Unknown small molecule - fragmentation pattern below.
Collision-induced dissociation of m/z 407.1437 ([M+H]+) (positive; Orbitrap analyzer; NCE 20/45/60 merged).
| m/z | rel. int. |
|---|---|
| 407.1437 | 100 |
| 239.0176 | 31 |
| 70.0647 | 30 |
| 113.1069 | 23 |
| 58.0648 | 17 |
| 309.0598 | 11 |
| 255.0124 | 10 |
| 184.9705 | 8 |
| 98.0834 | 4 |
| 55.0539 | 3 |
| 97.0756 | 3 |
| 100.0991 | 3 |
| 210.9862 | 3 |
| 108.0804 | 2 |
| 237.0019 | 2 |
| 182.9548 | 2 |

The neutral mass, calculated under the [M+H]+ assumption, is 407.1437 - 1.0073 = 406.1364 Da.
Allowing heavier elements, C19H27BrN4O fits at -1.0 ppm (RDBE 8).
The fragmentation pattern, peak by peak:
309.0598 C14H18BrN2O+, loss of C5H10N2
255.0124 C10H12BrN2O+, loss of C9H16N2
239.0176 C10H12BrN2+, loss of C9H16N2O
184.9705 C6H6BrN2+, loss of C13H22N2O
113.1069 C6H13N2+, loss of C13H15BrN2O
98.0834 C5H10N2+, loss of C14H18BrN2O
70.0647 C4H8N+, loss of C15H20BrN3O
58.0648 C3H8N+, loss of C16H20BrN3O
55.0539 C4H7+, loss of C15H21BrN4O
Substructures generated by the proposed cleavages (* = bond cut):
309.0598 *CC#CCOC1CCN(c2ccncc2Br)CC1
255.0124 *OC1CCN(c2ccncc2Br)CC1
239.0176 *C1CCN(c2ccncc2Br)CC1
113.1069 *CN1CCN(C)CC1
These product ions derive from CN1CCN(CC#CCOC2CCN(c3ccncc3Br)CC2)CC1, molecular formula C19H27BrN4O.
